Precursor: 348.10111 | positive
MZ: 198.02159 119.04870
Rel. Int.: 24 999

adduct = [M+H]+
neutral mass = 347.0940
formula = C16H17N3O4S
fragments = 119.04870 C8H7O+
rdbe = 10
smiles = CC(=O)Nc1ccc(S(=O)(=O)NNC(=O)c2cccc(C)c2)cc1
name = N-(4-{[2-(3-methylbenzoyl)hydrazino]sulfonyl}phenyl)acetamide
instrument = Orbitrap ID-X
collision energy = 20% (normalized)
